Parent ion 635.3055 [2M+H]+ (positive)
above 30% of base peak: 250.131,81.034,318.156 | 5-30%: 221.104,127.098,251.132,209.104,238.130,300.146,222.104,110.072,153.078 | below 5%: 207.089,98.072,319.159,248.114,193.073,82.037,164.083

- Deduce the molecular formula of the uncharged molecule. C15H19N5O3
- Label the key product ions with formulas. 318.156 C15H20N5O3+; 250.131 C11H16N5O2+; 221.104 C10H13N4O2+; 127.098 C5H11N4+; 81.034 C5H5O+
- Structure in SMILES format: CCn1cnnc1CNC(=O)C1CC(=O)N(Cc2ccco2)C1
- Which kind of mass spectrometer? Bruker timsTOF Pro 2
- Collision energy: 60 eV
- Collision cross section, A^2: 234.8
